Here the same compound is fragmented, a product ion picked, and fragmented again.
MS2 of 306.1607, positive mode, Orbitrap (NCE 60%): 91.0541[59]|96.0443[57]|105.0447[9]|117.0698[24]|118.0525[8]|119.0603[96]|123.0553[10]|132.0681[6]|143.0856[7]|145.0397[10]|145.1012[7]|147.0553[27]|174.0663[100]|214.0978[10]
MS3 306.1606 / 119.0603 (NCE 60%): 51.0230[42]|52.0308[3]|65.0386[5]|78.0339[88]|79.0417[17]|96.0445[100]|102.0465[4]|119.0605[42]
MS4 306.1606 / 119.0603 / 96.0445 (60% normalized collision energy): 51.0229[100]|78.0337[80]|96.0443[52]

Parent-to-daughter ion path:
C19H20N3O+, minus C12H13NO gives C7H7N2+
adduct: [M+H]+
formula: C19H19N3O
smiles: O=C(c1cnc2ccccn12)N1CCC(Cc2ccccc2)C1
